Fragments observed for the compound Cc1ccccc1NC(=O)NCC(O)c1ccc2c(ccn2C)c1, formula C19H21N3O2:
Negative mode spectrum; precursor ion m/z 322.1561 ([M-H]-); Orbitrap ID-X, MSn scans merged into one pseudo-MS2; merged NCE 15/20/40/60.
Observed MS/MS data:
+++ [over 30%]: 41.9982, 215.0808
++ [5 to 30%]: 187.0869, 106.0653
